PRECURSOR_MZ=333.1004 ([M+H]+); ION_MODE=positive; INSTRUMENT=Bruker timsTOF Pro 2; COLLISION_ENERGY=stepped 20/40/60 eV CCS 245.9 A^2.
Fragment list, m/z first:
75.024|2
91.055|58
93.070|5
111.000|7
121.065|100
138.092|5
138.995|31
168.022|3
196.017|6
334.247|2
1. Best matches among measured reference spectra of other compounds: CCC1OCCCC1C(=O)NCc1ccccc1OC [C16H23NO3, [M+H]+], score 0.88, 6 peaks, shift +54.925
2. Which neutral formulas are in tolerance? C17H17ClN2O3 (+1.1 ppm), C11H21FO8S (-3.0 ppm), C14H24Cl2F2S (-3.8 ppm), C15H22ClO4P (-3.9 ppm); 81 CHNOPSFCl formulas within 10 ppm
3. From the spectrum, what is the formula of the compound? C17H17ClN2O3
4. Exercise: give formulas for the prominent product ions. 196.017 C9H7ClNO2+, 168.022 C8H7ClNO+, 138.995 C7H4ClO+, 138.092 C8H12NO+, 121.065 C8H9O+, 111.000 C6H4Cl+, 93.070 C7H9+, 91.055 C7H7+
5. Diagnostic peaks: 91.055 = benzyl/tropylium
6. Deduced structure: COc1ccccc1CNC(=O)CNC(=O)c1ccccc1Cl
